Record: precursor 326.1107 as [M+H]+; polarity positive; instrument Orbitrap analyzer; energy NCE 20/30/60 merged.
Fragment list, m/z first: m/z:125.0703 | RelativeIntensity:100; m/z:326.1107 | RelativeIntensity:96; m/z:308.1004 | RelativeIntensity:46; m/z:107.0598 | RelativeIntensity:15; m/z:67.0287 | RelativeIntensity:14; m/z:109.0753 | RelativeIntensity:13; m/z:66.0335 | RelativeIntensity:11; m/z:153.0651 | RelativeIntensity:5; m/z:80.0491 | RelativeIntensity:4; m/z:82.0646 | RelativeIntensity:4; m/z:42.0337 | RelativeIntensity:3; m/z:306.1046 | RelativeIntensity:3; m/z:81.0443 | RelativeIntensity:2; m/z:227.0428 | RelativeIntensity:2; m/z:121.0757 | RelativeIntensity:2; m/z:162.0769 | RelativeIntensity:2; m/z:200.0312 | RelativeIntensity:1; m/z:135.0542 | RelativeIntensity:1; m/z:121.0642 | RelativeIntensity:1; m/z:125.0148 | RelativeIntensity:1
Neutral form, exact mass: 325.1038
Key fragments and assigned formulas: 308.1004 C15H13F3N3O+; 109.0753 C6H9N2+; 107.0598 C6H7N2+
m/z 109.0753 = C6H9N2+
Formula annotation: C15H14F3N3O2
Can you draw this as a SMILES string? COc1ccc(C(F)(F)F)cc1NC(=O)c1nc(C)cc(C)n1
